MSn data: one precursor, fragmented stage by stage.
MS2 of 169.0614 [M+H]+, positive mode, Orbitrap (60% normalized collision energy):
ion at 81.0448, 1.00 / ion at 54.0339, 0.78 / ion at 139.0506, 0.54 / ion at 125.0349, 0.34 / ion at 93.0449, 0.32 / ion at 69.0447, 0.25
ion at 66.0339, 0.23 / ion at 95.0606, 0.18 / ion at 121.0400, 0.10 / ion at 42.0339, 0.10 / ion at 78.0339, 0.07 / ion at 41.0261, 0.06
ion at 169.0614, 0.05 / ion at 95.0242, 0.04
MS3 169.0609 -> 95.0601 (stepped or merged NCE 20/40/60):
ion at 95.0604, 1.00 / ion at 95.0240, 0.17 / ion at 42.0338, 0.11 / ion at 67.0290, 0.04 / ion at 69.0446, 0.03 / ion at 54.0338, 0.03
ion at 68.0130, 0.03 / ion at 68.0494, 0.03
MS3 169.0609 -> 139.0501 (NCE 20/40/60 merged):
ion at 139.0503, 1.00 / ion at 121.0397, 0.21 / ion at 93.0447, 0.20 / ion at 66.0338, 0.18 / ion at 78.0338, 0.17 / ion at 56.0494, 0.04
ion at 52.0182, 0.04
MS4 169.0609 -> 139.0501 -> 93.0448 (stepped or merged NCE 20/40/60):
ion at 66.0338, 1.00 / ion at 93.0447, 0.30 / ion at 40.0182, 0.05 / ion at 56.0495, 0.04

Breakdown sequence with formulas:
C7H9N2O3+ -(C2H2O3)-> C5H7N2+
C7H9N2O3+ -(CH2O)-> C6H7N2O2+ -(CH2O2)-> C5H5N2+
Q: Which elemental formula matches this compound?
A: C7H8N2O3
Q: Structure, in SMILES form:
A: O=C(O)c1cnc2n1CCOC2
